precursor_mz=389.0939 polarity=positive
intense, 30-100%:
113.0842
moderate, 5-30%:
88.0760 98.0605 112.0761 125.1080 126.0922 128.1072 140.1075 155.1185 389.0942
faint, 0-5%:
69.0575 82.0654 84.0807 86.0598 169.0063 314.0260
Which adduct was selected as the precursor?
[M+H]+
Possible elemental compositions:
C16H21ClN2O5S (+1.7 ppm), C19H23ClF2S2 (-8.1 ppm), C13H22ClF5O3S (-8.3 ppm); 187 CHNOPSFCl formulas within 10 ppm
Give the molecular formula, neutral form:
C16H21ClN2O5S
MS2 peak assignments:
155.1185 C8H15N2O+, 126.0922 C7H12NO+, 113.0842 C6H11NO+, 112.0761 C6H10NO+, 98.0605 C5H8NO+
Fingerprint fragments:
84.0807 = tetrahydropyridinium (piperidine type)
Which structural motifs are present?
carboxylic acid; tertiary amine; sulfonamide; benzene ring; piperidine; morpholine; aryl chloride
Write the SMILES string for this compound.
Cc1c(C(=O)O)cc(Cl)cc1S(=O)(=O)N1CCC2OCCN(C)C2C1
Which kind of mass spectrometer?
Bruker timsTOF Pro 2
Which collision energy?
40 eV
Collision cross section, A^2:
192.7
